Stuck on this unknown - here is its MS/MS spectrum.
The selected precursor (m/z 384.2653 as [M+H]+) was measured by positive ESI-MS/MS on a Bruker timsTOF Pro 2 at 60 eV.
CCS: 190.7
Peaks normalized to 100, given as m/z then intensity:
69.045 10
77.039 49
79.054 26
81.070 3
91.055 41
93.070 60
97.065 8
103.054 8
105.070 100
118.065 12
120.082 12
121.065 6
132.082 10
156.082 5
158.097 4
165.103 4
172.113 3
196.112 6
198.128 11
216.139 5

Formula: C23H33N3O2
Smiles: OC1CC(Cn2cccn2)CC1NCc1ccccc1COC1CCCCC1
